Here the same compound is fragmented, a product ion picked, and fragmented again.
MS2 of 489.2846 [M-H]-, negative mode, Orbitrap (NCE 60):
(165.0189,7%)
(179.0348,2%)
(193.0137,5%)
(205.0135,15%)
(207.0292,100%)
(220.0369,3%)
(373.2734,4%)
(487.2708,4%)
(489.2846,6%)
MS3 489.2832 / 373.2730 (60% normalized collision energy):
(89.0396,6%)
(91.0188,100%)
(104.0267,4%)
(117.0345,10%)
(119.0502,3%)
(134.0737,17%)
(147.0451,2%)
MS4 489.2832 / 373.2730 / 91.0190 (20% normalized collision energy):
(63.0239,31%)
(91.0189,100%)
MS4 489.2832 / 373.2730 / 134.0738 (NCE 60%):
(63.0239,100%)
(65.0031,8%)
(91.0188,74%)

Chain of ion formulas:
C28H41O7-, minus C4H4O4 gives C24H37O3-
formula	C28H42O7
smiles	CC(C)CC(c1c(O)c(C=O)c(O)c(C=O)c1O)C1CCC(C)(O)C2CC(C(C)(C)O)CCC12C
name	Macrocarpal J
reported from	Eucalyptus globulus
